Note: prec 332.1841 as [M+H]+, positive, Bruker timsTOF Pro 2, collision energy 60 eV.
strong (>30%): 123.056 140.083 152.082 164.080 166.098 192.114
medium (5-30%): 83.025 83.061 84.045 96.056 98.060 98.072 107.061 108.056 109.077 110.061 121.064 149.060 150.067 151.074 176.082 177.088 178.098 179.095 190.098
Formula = C15H21N7O2
Smiles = COc1cc(C)nc(N2CCN(C(=O)C(C)n3cncn3)CC2)n1
